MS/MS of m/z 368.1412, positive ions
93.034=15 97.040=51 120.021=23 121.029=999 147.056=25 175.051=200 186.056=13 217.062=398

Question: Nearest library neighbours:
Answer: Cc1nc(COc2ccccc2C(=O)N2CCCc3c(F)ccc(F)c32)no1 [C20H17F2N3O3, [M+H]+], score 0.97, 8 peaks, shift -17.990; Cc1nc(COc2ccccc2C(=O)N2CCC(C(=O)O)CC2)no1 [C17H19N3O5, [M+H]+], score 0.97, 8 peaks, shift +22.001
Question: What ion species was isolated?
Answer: [M+H]+
Question: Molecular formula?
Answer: C20H18FN3O3
Question: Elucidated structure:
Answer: Cc1nc(COc2ccccc2C(=O)N2CCCc3ccc(F)cc32)no1
Question: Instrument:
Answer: Bruker timsTOF Pro 2
Question: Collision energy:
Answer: 40 eV
Question: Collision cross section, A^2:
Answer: 180.8
